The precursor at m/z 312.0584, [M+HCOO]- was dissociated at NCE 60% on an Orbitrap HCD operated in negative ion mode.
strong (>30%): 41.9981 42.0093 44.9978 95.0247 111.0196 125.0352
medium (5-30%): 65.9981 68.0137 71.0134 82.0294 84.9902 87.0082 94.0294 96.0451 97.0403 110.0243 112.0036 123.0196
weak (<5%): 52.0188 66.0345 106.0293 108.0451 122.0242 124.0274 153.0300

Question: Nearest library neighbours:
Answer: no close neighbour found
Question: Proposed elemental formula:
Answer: C9H9N5O5
Question: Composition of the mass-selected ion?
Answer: C10H10N5O7-
Question: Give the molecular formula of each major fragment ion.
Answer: 111.0196 C4H3N2O2-, 95.0247 C4H3N2O-, 41.9981 CNO-
Question: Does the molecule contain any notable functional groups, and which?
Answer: alcohol; pyrimidine
Question: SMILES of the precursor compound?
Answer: [N-]=[N+]=NC1(CO)OC2C(Oc3nc(=O)ccn32)C1O
